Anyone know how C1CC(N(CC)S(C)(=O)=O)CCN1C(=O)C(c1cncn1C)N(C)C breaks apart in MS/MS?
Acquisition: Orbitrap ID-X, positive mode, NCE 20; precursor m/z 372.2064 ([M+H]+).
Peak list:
#MZ|INTENSITY|Annotation
372.206|44|C16H30N5O3S+
327.149|100|C14H23N4O3S+
299.154|6|C13H23N4O2S+
290.154|16|C12H24N3O3S+
204.113|57|C11H14N3O+
162.058|10|C6H12NO2S+
123.055|6|C6H7N2O+
